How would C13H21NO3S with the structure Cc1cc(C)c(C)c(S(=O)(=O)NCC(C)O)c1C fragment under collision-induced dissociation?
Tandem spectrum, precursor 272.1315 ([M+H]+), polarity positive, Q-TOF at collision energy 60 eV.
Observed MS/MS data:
**s above 30% of base peak** 77.039 [C6H5+] 79.054 91.054 103.054 105.070 115.054 [C9H7+] 117.070 [C9H9+]
**m 5-30%** 93.069 131.086 [C10H11+] 133.102 [C10H13+]
**w below 5%** 65.039 78.046 102.046
CCS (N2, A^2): 166.2
